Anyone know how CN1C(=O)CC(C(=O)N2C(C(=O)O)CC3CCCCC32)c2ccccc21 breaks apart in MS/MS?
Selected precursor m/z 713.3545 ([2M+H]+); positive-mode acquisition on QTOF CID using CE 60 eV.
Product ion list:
Abundant: 124.113 [C8H14N+] / 160.076 [C10H10NO+] / 170.118 [C9H16NO2+] / 311.175 [C19H23N2O2+] / 357.181 [C20H25N2O4+] | Less abundant: 205.099 [C11H13N2O2+] | Low abundance: 117.057 [C8H7N+]
